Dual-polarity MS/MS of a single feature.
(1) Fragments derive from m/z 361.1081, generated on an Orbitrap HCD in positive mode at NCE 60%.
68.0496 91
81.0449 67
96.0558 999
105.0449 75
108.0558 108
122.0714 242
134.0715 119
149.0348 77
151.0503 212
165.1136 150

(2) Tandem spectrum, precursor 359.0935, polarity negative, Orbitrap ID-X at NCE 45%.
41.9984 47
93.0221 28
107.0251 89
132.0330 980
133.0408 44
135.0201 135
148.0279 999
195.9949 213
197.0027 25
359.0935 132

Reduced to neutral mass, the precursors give 360.1008 from 361.1081 as [M+H]+; 360.1008 from 359.0935 as [M-H]-.
Which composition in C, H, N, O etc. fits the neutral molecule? C15H16N6O3S
Assign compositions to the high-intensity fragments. from the [M+H]+ precursor, 165.1136 C8H13N4+; 134.0715 C7H8N3+; 122.0714 C6H8N3+; 108.0558 C5H6N3+; 96.0558 C4H6N3+
Give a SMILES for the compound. O=c1[nH]c2ccc(S(=O)(=O)N3CCN(c4cccnn4)CC3)cc2[nH]1
